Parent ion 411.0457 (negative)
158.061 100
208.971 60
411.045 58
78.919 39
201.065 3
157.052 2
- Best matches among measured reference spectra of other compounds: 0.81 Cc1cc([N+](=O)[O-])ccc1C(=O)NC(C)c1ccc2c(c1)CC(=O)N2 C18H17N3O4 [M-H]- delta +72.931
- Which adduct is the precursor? [M-H]-
- Anyone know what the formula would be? C19H17BrN4O2
- Double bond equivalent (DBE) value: 13
- Structural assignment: Cc1nc2ccc(Br)cn2c1C(=O)NC(C)c1ccc2c(c1)CC(=O)N2
- MS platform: Bruker timsTOF Pro 2
- CE: 20/40/60 eV combined
- CCS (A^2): 193.5
